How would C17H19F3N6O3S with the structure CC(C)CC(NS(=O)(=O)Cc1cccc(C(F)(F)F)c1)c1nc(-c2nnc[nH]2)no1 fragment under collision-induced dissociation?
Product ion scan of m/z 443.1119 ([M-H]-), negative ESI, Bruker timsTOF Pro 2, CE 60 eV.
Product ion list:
mz,intensity
83.0355,17
93.0200,16
107.0230,35
108.0311,100
109.0764,5
151.0988,3
159.0433,6
164.0449,89
178.1100,3
203.1050,2
221.1152,27
222.1141,2
CCS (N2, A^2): 211.8
